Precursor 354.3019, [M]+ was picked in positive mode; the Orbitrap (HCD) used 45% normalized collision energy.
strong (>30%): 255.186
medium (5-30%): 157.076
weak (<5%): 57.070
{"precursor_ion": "C24H38N2+", "fragments": "255.186 C17H23N2+, 157.076 C10H9N2+, 57.070 C4H9+", "formula": "C24H38N2+", "rdbe": "7", "smiles": "CCCCCCC[n+]1ccc(-c2cc[n+](CCCCCCC)cc2)cc1", "name": "1,1'-diheptyl-4,4'-bipyridinium"}
